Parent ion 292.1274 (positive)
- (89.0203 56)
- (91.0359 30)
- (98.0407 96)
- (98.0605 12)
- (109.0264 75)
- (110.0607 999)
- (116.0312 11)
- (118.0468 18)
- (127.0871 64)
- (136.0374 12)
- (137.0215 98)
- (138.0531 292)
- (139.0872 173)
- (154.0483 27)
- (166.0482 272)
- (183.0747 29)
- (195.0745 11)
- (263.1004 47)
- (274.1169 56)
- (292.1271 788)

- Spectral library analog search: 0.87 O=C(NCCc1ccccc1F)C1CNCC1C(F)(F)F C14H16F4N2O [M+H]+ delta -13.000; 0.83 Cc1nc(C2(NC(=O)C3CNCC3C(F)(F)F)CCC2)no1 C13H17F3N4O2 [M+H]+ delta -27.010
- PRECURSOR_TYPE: [M+H]+
- Which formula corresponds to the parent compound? C12H16F3N3O2
- how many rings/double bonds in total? 5
- Which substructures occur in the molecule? amide, secondary amine, pyrrolidine, trifluoromethyl
- Structure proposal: Cc1nc(CNC(=O)C2CNCC2C(F)(F)F)oc1C
- Instrument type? Bruker timsTOF Pro 2
- Energy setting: 20/40/60 eV combined
- CCS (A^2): 161.9
